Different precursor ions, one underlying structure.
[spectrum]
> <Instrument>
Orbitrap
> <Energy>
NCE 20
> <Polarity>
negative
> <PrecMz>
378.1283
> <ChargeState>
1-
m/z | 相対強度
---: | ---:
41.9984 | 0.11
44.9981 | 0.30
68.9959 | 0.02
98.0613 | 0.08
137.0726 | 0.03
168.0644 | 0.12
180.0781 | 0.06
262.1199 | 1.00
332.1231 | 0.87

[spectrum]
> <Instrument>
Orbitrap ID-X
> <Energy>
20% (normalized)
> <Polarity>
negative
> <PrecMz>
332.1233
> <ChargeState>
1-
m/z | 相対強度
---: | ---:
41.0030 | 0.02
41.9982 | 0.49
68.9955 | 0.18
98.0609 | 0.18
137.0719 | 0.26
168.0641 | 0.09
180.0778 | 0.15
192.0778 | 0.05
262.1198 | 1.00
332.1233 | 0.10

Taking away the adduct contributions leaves 333.1301 from 378.1283 as [M+HCOO]-; 333.1306 from 332.1233 as [M-H]-.
{"formula": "C14H18F3N3O3", "fragments": "from the [M-H]- precursor, 262.1198 C13H16N3O3-, 137.0719 C7H9N2O-, 98.0609 C5H8NO-, 68.9955 CF3-, 41.9982 CNO-", "smiles": "COc1ncc(C)cc1NC(=O)N1CCC(O)(C(F)(F)F)CC1", "name": "4-hydroxy-N-(2-methoxy-5-methylpyridin-3-yl)-4-(trifluoromethyl)piperidine-1-carboxamide"}
